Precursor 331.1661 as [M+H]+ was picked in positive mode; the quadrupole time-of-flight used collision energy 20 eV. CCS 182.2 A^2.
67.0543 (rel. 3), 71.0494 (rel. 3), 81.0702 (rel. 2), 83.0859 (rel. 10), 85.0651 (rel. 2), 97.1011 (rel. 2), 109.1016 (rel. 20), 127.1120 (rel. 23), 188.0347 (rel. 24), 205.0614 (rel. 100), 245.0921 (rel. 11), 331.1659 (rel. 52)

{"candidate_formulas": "C11H19F5N6 (-0.9 ppm), C18H28ClFS (+1.2 ppm), C18H22N2O4 (+2.6 ppm), C15H26ClF3O2 (+4.5 ppm); 48 CHNOPSFCl formulas within 10 ppm", "formula": "C18H22N2O4", "groups": "amide, imide, benzene ring", "smiles": "c1cc(C(=O)NC(CC)C2CCOCC2)cc2c1C(=O)N(C)C2=O"}
